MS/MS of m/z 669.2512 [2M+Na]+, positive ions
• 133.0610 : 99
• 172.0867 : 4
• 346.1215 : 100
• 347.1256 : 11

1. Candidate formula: C15H21N3O3S
2. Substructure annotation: sulfonamide, benzene ring, pyrazole
3. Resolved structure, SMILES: Cc1n[nH]c(NS(=O)(=O)c2ccc(OCC(C)C)cc2)c1C
4. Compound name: N-(3,4-dimethyl-1H-pyrazol-5-yl)-4-(2-methylpropoxy)benzene-1-sulfonamide
5. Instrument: Bruker timsTOF Pro 2
6. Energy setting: 60 eV
7. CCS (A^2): 273.2
